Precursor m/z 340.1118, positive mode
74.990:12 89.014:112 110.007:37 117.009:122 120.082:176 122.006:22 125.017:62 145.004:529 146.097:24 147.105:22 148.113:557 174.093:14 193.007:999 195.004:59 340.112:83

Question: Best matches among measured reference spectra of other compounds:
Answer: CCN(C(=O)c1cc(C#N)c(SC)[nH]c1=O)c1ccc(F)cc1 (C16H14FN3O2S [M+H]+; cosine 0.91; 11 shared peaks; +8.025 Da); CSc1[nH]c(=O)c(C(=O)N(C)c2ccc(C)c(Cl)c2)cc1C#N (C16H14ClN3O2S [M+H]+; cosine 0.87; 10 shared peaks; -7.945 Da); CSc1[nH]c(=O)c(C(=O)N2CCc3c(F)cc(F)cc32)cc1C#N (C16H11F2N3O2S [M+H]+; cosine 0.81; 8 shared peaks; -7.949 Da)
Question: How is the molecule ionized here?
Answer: [M+H]+
Question: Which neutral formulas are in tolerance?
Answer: C18H17N3O2S (+1.1 ppm), C10H13F4N7O2 (-6.4 ppm), C13H23FNO4PS (-7.1 ppm); 71 CHNOPSFCl formulas within 10 ppm
Question: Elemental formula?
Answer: C18H17N3O2S
Question: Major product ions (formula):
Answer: 193.007 C8H5N2O2S+, 148.113 C10H14N+, 145.004 C7HN2O2+, 120.082 C8H10N+, 117.009 C6HN2O+
Question: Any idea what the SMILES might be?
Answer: CSc1[nH]c(=O)c(C(=O)N2CCCc3cc(C)ccc32)cc1C#N
Question: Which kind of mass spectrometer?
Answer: Bruker timsTOF Pro 2
Question: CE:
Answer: stepped 20/40/60 eV
Question: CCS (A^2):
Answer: 178.2
